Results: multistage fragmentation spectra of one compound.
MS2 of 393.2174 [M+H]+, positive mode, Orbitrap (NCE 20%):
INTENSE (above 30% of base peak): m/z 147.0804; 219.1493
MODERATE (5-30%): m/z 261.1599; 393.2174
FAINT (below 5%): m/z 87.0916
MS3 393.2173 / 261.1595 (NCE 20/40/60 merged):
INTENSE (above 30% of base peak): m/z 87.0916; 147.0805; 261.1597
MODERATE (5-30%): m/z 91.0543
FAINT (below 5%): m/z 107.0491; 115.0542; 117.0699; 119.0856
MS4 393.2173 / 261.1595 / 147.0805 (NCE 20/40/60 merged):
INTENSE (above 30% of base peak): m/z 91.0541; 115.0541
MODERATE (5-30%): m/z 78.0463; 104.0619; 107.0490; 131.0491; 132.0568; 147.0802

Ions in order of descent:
C24H29N2O3+, minus C9H8O gives C15H21N2O2+, minus C5H10N2O gives C10H11O+
Formula: C24H28N2O3
Smiles: COc1cccc2c1C(C(=O)N1CCN(C(=O)Cc3ccccc3C)CC1)CC2
